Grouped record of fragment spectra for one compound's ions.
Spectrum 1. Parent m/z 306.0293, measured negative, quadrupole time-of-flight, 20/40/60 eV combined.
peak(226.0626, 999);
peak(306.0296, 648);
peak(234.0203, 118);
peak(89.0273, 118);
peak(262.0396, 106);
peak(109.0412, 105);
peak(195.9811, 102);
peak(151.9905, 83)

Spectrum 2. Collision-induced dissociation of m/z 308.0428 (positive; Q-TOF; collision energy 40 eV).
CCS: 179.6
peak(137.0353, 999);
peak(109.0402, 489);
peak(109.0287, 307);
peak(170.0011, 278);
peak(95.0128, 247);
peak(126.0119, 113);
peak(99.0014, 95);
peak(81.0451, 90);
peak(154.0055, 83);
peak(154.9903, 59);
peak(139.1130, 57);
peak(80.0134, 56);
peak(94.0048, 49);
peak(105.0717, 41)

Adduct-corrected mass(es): 307.0366 from 306.0293 as [M-H]-; 307.0355 from 308.0428 as [M+H]+.
Question: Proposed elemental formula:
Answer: C13H10ClN3O4
Question: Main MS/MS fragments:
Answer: from the [M+H]+ precursor, 170.0011 C7H5ClNO2+, 137.0353 C6H5N2O2+, 126.0119 C6H5ClN+, 109.0402 C5H5N2O+, 81.0451 C4H5N2+
Question: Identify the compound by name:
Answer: 3-chloro-5-(1-methyl-6-oxo-1,6-dihydropyridazine-3-amido)benzoic acid
Question: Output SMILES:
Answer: Cn1nc(C(=O)Nc2cc(Cl)cc(C(=O)O)c2)ccc1=O
